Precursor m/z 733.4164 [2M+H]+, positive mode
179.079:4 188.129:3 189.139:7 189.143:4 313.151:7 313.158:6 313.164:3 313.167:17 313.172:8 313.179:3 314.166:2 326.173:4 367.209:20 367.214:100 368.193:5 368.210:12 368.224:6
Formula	C21H26N4O2
Fragments	367.214 C21H27N4O2+, 313.167 C17H21N4O2+, 189.139 C12H17N2+
Smiles	CC1Cc2c(C(=O)N3CCN(CC4CC4)c4ccccc43)n[nH]c2C(C)O1
Instrument	Bruker timsTOF Pro 2
Collision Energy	40 eV
Ccs	285.7
